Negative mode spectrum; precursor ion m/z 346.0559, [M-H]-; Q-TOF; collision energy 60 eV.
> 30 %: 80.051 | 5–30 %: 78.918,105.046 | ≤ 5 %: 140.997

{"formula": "C16H18BrN3O", "fragments": "105.046 C6H5N2-; 80.051 C5H6N-; 78.918 Br-", "diagnostic_ions": "78.918 = bromide", "smiles": "C1(NC(=O)c2cc[nH]c2C)CCN(c2ccccc2Br)C1", "name": "N-[1-(2-bromophenyl)pyrrolidin-3-yl]-2-methyl-1H-pyrrole-3-carboxamide"}
